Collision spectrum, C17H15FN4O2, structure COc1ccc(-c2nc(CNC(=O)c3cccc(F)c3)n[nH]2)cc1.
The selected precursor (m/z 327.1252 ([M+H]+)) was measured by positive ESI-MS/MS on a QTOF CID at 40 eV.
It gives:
S [above 30% of base peak]: m/z 95.0291 123.0244 134.0603 188.0824
W [below 5%]: m/z 75.0232 160.0764
Ion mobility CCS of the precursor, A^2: 180.4
